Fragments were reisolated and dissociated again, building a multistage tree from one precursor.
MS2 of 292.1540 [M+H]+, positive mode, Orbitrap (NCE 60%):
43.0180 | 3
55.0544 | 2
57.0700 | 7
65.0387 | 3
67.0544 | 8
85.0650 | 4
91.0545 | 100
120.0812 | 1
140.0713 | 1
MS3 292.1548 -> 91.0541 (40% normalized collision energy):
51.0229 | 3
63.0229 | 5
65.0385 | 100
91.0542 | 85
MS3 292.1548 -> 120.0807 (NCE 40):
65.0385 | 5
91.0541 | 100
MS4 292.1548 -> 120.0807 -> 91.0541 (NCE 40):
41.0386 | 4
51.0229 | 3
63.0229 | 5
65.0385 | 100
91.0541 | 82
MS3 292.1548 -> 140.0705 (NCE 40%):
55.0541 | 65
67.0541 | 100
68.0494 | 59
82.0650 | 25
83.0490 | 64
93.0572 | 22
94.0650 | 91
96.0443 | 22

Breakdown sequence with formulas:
C16H22NO4+ -(C9H15NO4)-> C7H7+
C16H22NO4+ -(C8H12O4)-> C8H10N+ -(CH3N)-> C7H7+
C16H22NO4+ -(C9H12O2)-> C7H10NO2+
{"formula": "C16H21NO4", "smiles": "O=C(O)CCN(Cc1ccccc1)C(=O)C1CCOCC1"}
